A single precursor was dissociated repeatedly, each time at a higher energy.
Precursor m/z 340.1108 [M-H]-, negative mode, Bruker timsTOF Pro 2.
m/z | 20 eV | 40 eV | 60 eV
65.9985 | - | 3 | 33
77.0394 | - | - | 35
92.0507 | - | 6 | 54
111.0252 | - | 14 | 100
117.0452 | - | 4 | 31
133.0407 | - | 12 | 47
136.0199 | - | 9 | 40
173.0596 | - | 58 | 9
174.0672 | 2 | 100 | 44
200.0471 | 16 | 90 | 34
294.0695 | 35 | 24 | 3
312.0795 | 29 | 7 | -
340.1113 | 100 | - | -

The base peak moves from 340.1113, C18H15FN3O3-, at the lowest energy to 111.0252, C6H4FO-, at the highest.
- Chemical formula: C18H16FN3O3
- Which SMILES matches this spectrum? CCOc1c(F)cccc1-c1nc(CC(=O)Nc2ccccc2)no1
